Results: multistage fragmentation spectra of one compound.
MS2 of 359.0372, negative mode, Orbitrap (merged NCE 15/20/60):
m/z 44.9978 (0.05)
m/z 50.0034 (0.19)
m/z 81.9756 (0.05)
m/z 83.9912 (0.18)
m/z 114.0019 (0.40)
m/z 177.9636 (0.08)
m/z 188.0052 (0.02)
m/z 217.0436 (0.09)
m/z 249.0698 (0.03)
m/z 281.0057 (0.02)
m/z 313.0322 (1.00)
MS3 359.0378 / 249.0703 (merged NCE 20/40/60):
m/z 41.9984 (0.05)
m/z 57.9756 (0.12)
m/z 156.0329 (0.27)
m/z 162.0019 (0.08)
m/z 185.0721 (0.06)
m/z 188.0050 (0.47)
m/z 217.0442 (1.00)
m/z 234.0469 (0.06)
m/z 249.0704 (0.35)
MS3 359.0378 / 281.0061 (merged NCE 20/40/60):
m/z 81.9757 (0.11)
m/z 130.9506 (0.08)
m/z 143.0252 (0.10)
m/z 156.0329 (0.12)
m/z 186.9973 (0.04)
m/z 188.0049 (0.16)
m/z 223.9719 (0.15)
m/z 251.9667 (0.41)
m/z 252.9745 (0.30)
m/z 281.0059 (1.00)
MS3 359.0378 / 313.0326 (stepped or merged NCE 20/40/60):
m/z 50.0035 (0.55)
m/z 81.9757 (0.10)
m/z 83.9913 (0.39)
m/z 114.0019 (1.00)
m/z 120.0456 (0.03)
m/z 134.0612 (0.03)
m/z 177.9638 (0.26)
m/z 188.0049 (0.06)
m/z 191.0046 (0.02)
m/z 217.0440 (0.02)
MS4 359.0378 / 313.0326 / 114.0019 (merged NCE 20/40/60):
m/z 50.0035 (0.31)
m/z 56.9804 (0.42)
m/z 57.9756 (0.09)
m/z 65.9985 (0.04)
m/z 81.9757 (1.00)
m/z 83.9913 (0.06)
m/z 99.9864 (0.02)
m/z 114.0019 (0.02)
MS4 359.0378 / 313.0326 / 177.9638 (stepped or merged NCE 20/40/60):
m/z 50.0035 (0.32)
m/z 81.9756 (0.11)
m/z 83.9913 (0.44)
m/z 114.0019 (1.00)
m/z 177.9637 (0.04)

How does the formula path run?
C13H15N2O6S2-, minus C2H6O3 gives C11H9N2O3S2-
C13H15N2O6S2-, minus CH2O2 gives C12H13N2O4S2-, minus C8H9NO3S gives C4H4NOS-
C13H15N2O6S2-, minus CH2O2 gives C12H13N2O4S2-, minus C8H9NO gives C4H4NO3S2-
ADDUCT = [M+HCOO]-
FORMULA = C12H14N2O4S2
SMILES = c1(OC)nscc1S(=O)(=O)N(CC)c1cccc(O)c1
